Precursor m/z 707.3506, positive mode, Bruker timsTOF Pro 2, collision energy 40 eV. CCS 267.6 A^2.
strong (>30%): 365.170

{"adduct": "[2M+Na]+", "formula": "C17H22N6O2"}
